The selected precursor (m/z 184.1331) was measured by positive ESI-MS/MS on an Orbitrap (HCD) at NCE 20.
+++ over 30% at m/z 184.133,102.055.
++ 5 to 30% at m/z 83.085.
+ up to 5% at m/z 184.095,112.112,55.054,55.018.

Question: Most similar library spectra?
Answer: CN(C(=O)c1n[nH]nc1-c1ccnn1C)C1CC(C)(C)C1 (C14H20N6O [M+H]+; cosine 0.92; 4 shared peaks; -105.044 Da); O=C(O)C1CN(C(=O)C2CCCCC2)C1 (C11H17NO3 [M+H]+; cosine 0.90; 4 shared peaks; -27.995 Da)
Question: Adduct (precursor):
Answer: [M+H]+
Question: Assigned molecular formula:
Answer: C10H17NO2
Question: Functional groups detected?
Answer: carboxylic acid; tertiary amine
Question: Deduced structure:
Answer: C1(C(=O)O)CN(C2CCCCC2)C1
